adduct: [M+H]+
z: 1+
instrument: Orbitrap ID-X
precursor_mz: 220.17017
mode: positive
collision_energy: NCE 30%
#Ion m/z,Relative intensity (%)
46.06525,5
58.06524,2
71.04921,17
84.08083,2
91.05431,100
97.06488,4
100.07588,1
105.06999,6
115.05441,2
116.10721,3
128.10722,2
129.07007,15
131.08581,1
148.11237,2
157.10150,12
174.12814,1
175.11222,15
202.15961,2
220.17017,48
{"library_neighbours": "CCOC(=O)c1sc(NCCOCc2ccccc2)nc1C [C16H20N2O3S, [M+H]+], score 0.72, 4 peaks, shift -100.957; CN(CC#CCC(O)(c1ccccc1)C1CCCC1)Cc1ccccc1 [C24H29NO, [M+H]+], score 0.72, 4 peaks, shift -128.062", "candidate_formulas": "C11H22FNO2 (-2.6 ppm), C14H21NO (+2.6 ppm)", "formula": "C14H21NO", "fragments": "175.11222 C12H15O+, 157.10150 C12H13+, 129.07007 C10H9+, 105.06999 C8H9+, 97.06488 C6H9O+, 91.05431 C7H7+, 71.04921 C4H7O+, 46.06525 C2H8N+", "smiles": "CCNC(Cc1ccccc1)C1CCCO1", "name": "Zylofuramine"}
